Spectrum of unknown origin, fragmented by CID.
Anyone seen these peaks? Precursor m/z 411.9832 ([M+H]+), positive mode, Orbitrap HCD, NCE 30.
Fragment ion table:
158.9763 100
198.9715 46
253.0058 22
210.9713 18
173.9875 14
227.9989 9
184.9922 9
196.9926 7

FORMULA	C19H13Cl4NO
SMILES	O=C1C(=Cc2ccc(Cl)c(Cl)c2)CNCC1=Cc1ccc(Cl)c(Cl)c1
